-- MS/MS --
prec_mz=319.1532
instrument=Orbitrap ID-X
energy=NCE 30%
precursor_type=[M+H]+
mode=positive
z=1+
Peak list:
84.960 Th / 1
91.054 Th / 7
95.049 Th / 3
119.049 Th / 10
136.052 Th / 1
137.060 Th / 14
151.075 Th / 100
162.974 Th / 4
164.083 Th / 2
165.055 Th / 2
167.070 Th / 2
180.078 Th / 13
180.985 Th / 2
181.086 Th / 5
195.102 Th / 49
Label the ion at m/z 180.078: C10H12O3+. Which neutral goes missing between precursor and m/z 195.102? C7H8O2. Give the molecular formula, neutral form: C18H22O5. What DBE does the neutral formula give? 8. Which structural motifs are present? phenol, methoxy, benzene ring. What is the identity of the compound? Erianin. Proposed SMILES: COc1ccc(CCc2cc(OC)c(OC)c(OC)c2)cc1O.
